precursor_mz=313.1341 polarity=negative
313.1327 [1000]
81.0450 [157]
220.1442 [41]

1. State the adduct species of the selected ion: [M-H]-
2. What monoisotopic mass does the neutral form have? 314.1413
3. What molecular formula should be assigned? C13H22N4O3S
4. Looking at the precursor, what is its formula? C13H21N4O3S-
5. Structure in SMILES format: Cn1cc(S(=O)(=O)NCC2(N3CCOCC3)CCC2)cn1
6. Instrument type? Orbitrap ID-X
7. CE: 20% (normalized)
